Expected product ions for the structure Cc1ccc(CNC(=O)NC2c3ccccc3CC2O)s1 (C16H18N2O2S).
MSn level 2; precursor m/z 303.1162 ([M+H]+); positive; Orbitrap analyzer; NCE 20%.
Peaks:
#mz,Abund,Annotation
133.0649,1.000,C9H9O+
111.0263,0.888,C6H7S+
171.0589,0.485,C7H11N2OS+
73.0396,0.318,C2H5N2O+
150.0915,0.213,C9H12NO+
62.0184,0.020,
